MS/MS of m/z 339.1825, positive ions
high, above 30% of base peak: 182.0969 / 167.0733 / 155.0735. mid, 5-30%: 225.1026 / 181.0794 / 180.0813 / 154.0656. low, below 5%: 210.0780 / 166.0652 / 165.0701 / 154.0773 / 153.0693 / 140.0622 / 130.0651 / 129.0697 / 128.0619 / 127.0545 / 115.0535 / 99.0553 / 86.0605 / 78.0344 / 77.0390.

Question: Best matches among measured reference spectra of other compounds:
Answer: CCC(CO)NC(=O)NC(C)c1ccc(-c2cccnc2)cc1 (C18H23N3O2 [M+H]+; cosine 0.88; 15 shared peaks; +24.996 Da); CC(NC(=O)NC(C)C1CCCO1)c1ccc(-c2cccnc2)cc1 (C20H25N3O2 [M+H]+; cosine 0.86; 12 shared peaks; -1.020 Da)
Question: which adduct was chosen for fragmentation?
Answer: [M+H]+
Question: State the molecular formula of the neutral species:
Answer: C19H22N4O2
Question: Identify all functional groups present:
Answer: lactam, urea, benzene ring, pyridine
Question: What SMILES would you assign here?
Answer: CC(NC(=O)N1CCNC(=O)CC1)c1ccc(-c2cccnc2)cc1
Question: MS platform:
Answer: Bruker timsTOF Pro 2
Question: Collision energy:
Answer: 60 eV
Question: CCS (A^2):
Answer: 179.6
